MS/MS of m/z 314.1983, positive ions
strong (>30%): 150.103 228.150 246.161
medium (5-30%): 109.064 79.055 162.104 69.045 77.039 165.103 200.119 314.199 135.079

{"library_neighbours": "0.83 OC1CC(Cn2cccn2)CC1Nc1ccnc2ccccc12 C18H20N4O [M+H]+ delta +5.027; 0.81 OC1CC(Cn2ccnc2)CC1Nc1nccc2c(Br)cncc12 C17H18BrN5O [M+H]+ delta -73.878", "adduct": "[M+H]+", "formula": "C17H23N5O", "fragments": "246.161 C14H20N3O+; 228.150 C14H18N3+; 165.103 C9H13N2O+; 162.104 C9H12N3+; 150.103 C8H12N3+; 79.055 C6H7+; 77.039 C6H5+; 69.045 C3H5N2+", "smiles": "C1(Cc2cc(NC3CC(Cn4cccn4)CC3O)ncn2)CC1", "instrument": "Bruker timsTOF Pro 2", "collision_energy": "40 eV", "ccs": "178.7"}
